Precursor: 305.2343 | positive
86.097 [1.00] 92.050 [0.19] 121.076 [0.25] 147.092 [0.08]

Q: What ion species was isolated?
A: [M+H]+
Q: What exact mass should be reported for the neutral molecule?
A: 304.2263
Q: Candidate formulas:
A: C14H29FN4O2 (-1.4 ppm), C17H28N4O (+2.3 ppm), C16H33ClN2O (-3.7 ppm); 8 CHNOPSFCl formulas within 10 ppm
Q: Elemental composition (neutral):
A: C17H28N4O
Q: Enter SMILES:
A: CCN(CC)CC(=O)NC1CCN(c2ccc(C)cn2)CC1
Q: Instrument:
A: Bruker timsTOF Pro 2
Q: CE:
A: 60 eV
Q: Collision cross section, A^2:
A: 177.6
